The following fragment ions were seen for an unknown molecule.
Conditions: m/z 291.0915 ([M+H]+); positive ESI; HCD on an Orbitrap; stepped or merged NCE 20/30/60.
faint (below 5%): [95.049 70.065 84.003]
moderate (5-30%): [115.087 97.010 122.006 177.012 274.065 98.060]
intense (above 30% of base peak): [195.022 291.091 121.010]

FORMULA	C13H14N4O2S
SMILES	NC(=O)C1CCN(C(=O)c2cc(-c3cccs3)[nH]n2)C1
